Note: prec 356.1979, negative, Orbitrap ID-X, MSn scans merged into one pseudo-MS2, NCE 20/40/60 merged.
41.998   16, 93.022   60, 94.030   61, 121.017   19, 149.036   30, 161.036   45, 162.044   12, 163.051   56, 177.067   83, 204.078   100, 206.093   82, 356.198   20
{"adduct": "[M-H]-", "neutral_mass": "357.2052", "formula": "C20H27N3O3", "precursor_ion": "C20H26N3O3-", "smiles": "O=C(c1ccc(=O)[nH]c1)N1CCN(C(=O)C2CC2C2CCCCC2)CC1"}
